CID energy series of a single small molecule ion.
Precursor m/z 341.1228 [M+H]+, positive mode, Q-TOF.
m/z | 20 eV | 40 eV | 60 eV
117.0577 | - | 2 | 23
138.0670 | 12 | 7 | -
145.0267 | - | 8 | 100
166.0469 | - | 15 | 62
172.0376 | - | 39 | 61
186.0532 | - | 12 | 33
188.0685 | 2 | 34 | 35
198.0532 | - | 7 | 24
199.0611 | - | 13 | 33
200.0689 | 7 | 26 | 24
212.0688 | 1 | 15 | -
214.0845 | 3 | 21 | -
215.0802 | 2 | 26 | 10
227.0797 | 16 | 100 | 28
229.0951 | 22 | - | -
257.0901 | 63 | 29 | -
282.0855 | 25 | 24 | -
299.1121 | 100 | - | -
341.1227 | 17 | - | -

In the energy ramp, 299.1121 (C13H14F3N4O+) starts as the base peak and 145.0267 (C7H4F3+) ends as it.
Which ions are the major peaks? 299.1121 C13H14F3N4O+, 257.0901 C12H12F3N2O+, 229.0951 C11H12F3N2+, 227.0797 C11H10F3N2+, 215.0802 C10H10F3N2+, 214.0845 C11H11F3N+, 212.0688 C11H9F3N+, 200.0689 C10H9F3N+. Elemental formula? C15H15F3N4O2. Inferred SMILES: Cc1nc(C(=O)N2CCN(c3cccc(C(F)(F)F)c3)CC2)no1.
